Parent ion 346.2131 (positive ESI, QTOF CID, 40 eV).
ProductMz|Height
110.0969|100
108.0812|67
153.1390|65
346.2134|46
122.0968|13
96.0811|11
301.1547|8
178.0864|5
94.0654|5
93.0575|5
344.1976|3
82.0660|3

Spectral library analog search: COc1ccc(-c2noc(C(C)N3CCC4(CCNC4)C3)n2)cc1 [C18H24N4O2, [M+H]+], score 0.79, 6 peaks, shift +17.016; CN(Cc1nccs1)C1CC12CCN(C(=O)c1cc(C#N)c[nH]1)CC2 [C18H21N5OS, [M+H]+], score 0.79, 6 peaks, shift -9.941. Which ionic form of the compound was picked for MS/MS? [M+H]+. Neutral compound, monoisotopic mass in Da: 345.2052. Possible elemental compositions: C14H30F3N3OS (-1.0 ppm), C16H28FN3O4 (-1.6 ppm), C19H27N3O3 (+1.7 ppm), C9H25F2N9O3 (+2.8 ppm), C14H27F4N3O2 (+5.5 ppm); 27 CHNOPSFCl formulas within 10 ppm. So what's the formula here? C19H27N3O3. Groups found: amide; tertiary amine; benzene ring; piperidine; pyrrolidine. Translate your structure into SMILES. CN1CCC2CN(CC(=O)Nc3ccc4c(c3)OCCCO4)CC2C1.
